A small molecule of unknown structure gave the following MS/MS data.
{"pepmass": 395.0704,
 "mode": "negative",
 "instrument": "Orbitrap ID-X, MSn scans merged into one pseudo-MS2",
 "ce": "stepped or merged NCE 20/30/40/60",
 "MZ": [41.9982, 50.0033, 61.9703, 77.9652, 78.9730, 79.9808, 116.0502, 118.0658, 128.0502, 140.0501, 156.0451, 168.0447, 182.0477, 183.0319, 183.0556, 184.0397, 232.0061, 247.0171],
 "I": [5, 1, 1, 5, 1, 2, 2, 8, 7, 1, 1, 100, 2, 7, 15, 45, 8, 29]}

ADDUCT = [M-H]-
NEUTRAL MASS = 396.0780
PRECURSOR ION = C20H15N2O5S-
FRAGMENTS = 247.0171 C11H7N2O3S-, 232.0061 C11H6NO3S-, 168.0447 C11H6NO-, 128.0502 C9H6N-, 118.0658 C8H8N-
DIAGNOSTIC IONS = 41.9982 = cyanate
FORMULA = C20H16N2O5S
RDBE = 14
GROUPS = carboxylic acid, lactam, sulfonamide, benzene ring
SMILES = O=C1Nc2ccc(S(=O)(=O)NC(Cc3ccccc3)C(=O)O)c3cccc1c23
